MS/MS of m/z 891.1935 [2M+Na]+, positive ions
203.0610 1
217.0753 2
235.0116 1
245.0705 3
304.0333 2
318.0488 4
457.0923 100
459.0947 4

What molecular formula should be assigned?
C20H17F3N4O2S
What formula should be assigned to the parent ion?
C40H34F6N8NaO4S2+
Can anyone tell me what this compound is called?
N-[4-(2,5-difluorophenyl)-1,3-thiazol-2-yl]-2-({[(3-fluorophenyl)carbamoyl]methyl}(methyl)amino)acetamide
Give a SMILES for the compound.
CN(CC(=O)Nc1cccc(F)c1)CC(=O)Nc1nc(-c2cc(F)ccc2F)cs1
MS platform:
Bruker timsTOF Pro 2
Collision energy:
60 eV
CCS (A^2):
253.8
